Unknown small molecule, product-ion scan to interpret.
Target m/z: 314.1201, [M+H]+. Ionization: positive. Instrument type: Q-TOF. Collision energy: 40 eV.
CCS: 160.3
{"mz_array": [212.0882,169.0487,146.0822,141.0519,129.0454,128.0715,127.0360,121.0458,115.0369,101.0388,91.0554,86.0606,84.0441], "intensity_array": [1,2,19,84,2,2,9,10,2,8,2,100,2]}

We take [M+H]+, so the intact neutral weighs 314.1201 - 1.0073 = 313.1128 Da.
At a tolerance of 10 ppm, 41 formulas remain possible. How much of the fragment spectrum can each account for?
C15H17F2NO4 +0.8 ppm, 99%
C10H15N7O5 -2.1 ppm, 100%
C16H13F2N5 -3.4 ppm, 99%
C11H13F2N7O2 +9.4 ppm, 100%
Candidates C15H17F2NO4 and C10H15N7O5 explain the spectrum equally; C15H17F2NO4 is correct (+0.8 ppm, RDBE 7).
Key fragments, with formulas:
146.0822 C6H12NO3+, loss of C9H6F2O
141.0519 C8H7F2+, loss of C7H11NO4
127.0360 C7H5F2+, loss of C8H13NO4
101.0388 C8H5+, loss of C7H13F2NO4
86.0606 C4H8NO+, loss of C11H10F2O3
Annotation: O=C(O)CC1COCCN1C(=O)CCc1cccc(F)c1F, C15H17F2NO4
Stereo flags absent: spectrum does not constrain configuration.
